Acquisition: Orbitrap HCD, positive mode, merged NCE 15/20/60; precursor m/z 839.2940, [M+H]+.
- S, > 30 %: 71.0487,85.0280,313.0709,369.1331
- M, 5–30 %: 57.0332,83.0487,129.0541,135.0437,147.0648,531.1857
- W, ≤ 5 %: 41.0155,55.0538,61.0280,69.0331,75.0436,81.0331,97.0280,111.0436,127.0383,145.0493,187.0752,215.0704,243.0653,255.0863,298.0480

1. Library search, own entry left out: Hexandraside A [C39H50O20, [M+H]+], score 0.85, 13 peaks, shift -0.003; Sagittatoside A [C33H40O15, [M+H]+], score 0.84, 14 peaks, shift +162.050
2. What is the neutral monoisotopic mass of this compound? 838.2895
3. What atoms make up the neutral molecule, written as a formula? C39H50O20
4. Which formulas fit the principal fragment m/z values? 531.1857 C27H31O11+, 369.1331 C21H21O6+, 129.0541 C6H9O3+, 85.0280 C4H5O2+, 71.0487 C4H7O+
5. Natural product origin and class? Shikimates and Phenylpropanoids / Flavonoids / Flavonols
6. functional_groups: phenol, alcohol, methoxy, glycoside, benzene ring, prenyl
7. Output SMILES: COc1ccc(-c2oc3c(CC=C(C)C)c(OC4OC(CO)C(O)C(O)C4O)cc(O)c3c(=O)c2OC2OC(C)C(O)C(O)C2OC2OC(CO)C(O)C(O)C2O)cc1
8. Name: Epimedin A
9. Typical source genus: Epimedium
